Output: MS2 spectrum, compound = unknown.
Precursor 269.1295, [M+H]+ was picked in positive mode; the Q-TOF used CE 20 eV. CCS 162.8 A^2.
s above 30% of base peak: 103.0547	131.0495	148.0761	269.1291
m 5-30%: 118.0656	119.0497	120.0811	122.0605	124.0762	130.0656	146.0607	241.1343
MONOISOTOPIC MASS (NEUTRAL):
268.1212
Which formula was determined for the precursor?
C16H17N2O2+
Which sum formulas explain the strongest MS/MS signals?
148.0761 C9H10NO+; 146.0607 C9H8NO+; 131.0495 C9H7O+; 118.0656 C8H8N+; 103.0547 C8H7+
What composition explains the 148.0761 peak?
C9H10NO+
Name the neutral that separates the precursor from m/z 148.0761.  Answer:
C7H7NO
Empirical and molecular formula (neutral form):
C16H16N2O2
Please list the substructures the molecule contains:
amide, benzene ring
Structure, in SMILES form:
O=C(Nc1noc2c1CCCC2)C1Cc2ccccc21
Identified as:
N-(4,5,6,7-tetrahydro-1,2-benzoxazol-3-yl)bicyclo[4.2.0]octa-1,3,5-triene-7-carboxamide
